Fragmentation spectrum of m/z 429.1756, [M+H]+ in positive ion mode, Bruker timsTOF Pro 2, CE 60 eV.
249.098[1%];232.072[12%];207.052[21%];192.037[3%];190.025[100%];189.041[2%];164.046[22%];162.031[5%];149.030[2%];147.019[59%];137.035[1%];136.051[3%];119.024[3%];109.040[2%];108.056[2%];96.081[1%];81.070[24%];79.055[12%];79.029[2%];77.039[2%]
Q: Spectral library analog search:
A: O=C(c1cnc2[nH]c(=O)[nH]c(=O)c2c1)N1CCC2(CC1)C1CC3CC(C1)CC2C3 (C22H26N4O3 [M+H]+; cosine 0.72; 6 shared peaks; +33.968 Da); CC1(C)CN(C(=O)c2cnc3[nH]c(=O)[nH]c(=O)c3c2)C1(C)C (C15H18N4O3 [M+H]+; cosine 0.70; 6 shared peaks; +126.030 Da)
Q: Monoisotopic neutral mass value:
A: 428.1671
Q: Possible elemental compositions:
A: C10H25F4N8O4P (+2.5 ppm), C19H23F3N4O4 (+2.8 ppm), C16H27ClF6N2O2 (+4.2 ppm), C11H27F3N6O6S (+4.3 ppm); 175 CHNOPSFCl formulas within 10 ppm
Q: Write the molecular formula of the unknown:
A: C19H23F3N4O4
Q: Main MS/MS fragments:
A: 232.072 C11H10N3O3+; 207.052 C8H7N4O3+; 164.046 C7H6N3O2+; 147.019 C7H3N2O2+; 81.070 C6H9+
Q: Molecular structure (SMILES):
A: CCCn1c(=O)[nH]c(=O)c2cc(C(=O)NC3CCCC(OCC(F)(F)F)C3)cnc21
